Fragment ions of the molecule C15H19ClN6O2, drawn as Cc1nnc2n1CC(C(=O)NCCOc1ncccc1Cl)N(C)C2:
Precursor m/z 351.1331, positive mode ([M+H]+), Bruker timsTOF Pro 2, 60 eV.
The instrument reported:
67.042 : 7 [C4H5N+]
69.045 : 6 [C3H5N2+]
72.045 : 7 [C3H6NO+]
80.050 : 7 [C5H6N+]
82.066 : 24 [C5H8N+]
83.061 : 17 [C4H7N2+]
84.056 : 25 [C3H6N3+]
96.056 : 12 [C4H6N3+]
97.064 : 9
98.061 : 36 [C5H8NO+]
110.072 : 100 [C5H8N3+]
111.996 : 22 [C5H3ClN+]
122.072 : 8 [C6H8N3+]
123.092 : 10 [C7H11N2+]
125.082 : 5 [C5H9N4+]
130.006 : 26 [C5H5ClNO+]
134.072 : 9 [C7H8N3+]
149.082 : 5 [C7H9N4+]
151.098 : 64 [C7H11N4+]
156.021 : 13 [C7H7ClNO+]
